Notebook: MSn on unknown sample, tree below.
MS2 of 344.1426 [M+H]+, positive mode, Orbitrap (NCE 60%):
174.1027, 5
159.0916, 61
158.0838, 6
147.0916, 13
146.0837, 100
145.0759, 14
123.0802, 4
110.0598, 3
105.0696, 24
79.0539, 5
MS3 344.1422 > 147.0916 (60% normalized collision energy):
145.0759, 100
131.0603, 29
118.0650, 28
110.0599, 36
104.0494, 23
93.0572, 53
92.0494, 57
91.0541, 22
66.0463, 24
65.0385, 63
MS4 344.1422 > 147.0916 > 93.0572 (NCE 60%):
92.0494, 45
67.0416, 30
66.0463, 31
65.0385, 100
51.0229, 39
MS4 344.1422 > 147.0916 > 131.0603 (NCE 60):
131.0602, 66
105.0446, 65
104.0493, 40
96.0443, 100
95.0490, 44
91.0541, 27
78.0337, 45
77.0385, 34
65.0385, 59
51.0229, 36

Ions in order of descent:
C18H22N3O2S+ -(C9H11NO2S)-> C9H11N2+ -(CH4)-> C8H7N2+
Question: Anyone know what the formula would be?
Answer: C18H21N3O2S
Question: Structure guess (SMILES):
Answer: Cc1ccc(S(=O)(=O)NCCc2cn3cccc(C)c3n2)c(C)c1
